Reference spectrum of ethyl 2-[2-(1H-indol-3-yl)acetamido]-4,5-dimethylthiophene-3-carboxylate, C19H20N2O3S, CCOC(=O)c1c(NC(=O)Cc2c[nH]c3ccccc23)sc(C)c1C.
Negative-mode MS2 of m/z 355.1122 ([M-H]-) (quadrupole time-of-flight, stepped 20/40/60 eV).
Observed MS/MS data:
355.113 | 100
152.018 | 64
309.071 | 43
327.081 | 10
130.066 | 8
136.023 | 8
170.028 | 7
128.051 | 5
124.022 | 5
118.030 | 4
198.060 | 4
125.007 | 4
265.080 | 4
231.092 | 3
283.091 | 3
102.035 | 3
156.045 | 2
Ion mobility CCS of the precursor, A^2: 181.7
